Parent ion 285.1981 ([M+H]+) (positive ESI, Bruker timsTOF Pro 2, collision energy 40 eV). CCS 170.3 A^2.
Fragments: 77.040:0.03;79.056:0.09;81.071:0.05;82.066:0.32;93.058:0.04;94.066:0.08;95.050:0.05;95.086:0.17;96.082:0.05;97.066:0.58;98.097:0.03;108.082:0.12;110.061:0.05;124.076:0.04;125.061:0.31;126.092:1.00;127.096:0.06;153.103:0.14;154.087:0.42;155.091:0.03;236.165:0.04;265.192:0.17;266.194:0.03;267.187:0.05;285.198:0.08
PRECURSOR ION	C15H26FN2O2+
FRAGMENTS	154.087 C8H12NO2+, 126.092 C7H12NO+, 125.061 C7H9O2+, 97.066 C6H9O+, 82.066 C5H8N+
FORMULA	C15H25FN2O2
RDBE	4
GROUPS	amide, secondary amine, pyrrolidine
SMILES	O=C(NCC1CCC(F)CC1)C12CNCC1CCOC2
